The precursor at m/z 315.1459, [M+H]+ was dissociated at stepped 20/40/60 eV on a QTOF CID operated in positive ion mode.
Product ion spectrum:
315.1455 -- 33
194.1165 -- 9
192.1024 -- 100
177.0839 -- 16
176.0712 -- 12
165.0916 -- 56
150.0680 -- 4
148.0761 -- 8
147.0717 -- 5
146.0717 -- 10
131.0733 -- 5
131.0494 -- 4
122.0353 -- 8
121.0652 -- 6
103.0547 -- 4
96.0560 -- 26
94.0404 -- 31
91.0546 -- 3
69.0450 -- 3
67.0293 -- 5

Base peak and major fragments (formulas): 192.1024 C11H14NO2+; 176.0712 C10H10NO2+; 165.0916 C10H13O2+; 96.0560 C4H6N3+; 94.0404 C4H4N3+
Fragment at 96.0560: C4H6N3+
Seeing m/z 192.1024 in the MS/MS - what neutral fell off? C5H5N3O
Which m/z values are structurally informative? 121.0652 = methoxybenzyl
Deduce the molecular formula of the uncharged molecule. C16H18N4O3
What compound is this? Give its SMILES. COc1cc2c(cc1OC)CN(C(=O)c1nccnc1N)CC2
